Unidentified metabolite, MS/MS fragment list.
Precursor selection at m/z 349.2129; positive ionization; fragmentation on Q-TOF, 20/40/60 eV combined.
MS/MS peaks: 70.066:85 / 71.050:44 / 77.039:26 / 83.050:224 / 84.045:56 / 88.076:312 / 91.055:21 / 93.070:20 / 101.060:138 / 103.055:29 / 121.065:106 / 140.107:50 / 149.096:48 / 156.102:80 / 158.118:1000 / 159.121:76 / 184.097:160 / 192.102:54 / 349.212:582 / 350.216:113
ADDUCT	[M+H]+
NEUTRAL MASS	348.2049
PRECURSOR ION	C19H29N2O4+
FRAGMENTS	184.097 C9H14NO3+, 158.118 C8H16NO2+, 156.102 C8H14NO2+, 121.065 C8H9O+, 101.060 C5H9O2+, 88.076 C4H10NO+, 83.050 C5H7O+, 70.066 C4H8N+
FORMULA	C19H28N2O4
RDBE	7
GROUPS	urea; benzene ring; morpholine
SMILES	CCOc1cccc(CCNC(=O)N2CC(C)OC3(CCOC3)C2)c1
